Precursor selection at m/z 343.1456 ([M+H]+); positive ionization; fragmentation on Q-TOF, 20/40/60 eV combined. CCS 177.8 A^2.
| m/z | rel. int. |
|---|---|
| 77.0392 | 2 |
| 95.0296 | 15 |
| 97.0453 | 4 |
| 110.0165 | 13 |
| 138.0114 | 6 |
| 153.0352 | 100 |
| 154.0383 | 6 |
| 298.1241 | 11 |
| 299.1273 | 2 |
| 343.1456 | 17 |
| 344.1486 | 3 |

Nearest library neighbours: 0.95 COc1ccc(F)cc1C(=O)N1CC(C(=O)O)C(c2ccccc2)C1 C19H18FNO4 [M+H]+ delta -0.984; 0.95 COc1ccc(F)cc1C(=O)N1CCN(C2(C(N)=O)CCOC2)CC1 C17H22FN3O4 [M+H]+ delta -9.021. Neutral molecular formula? C19H19FN2O3. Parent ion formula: C19H20FN2O3+. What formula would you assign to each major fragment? 153.0352 C8H6FO2+; 110.0165 C6H3FO+; 95.0296 C6H4F+. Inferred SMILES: COc1ccc(F)cc1C(=O)N1CCC(C(N)=O)(c2ccccc2)C1.
